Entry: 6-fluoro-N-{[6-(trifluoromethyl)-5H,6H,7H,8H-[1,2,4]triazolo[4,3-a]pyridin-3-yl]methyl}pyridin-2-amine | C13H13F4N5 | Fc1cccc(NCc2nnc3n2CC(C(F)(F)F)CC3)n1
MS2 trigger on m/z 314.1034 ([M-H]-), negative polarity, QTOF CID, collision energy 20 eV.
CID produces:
# +++ [above 30% of base peak]
294.098 [C13H11F3N5-]; 314.104 [C13H12F4N5-]
# ++ [5-30%]
190.059 [C7H7F3N3-]; 218.085 [C10H9FN5-]; 244.101 [C12H11FN5-]; 254.085 [C13H9FN5-]; 274.091 [C13H10F2N5-]
# + [below 5%]
111.036 [C5H4FN2-]; 150.047 [C7H5FN3-]
